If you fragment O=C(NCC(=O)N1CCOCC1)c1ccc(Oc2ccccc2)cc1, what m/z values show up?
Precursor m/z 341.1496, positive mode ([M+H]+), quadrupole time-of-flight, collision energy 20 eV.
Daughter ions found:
197.0596 999 C13H9O2+
88.0757 644 C4H10NO+
254.0803 484 C15H12NO3+
198.0678 35 C13H10O2+
341.1498 25 C19H21N2O4+
CCS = 189.5
